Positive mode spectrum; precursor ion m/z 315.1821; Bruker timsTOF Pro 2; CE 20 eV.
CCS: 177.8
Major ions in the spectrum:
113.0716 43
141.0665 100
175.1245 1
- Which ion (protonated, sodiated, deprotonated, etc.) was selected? [M+H]+
- Formula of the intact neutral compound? C17H22N4O2
- Can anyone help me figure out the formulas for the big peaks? 141.0665 C6H9N2O2+; 113.0716 C5H9N2O+
- Structural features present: amide, urea, benzene ring, indole
- Structure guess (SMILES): CCCn1ccc2cc(NC(=O)CN3CCCNC3=O)ccc21
